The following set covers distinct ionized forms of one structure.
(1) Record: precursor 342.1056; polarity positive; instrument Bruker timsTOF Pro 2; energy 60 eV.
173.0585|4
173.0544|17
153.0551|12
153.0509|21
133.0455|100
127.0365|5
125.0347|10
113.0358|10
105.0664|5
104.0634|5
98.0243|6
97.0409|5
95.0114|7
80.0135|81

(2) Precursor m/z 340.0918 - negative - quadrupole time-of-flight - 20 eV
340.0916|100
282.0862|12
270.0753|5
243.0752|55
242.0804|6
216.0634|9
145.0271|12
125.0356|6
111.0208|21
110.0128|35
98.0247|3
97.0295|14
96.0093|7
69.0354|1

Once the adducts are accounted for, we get 341.0983 from 342.1056 as [M+H]+, 341.0991 from 340.0918 as [M-H]-.
FORMULA: C15H14F3N3O3
FRAGMENTS: from the [M-H]- precursor, 282.0862 C13H11F3N3O-; 145.0271 C7H4F3-; 125.0356 C5H5N2O2-; 96.0093 C4H2NO2-
SMILES: FC(F)(F)c1ccc(C(C)NC(=O)Cn2[nH]c(=O)ccc2=O)cc1
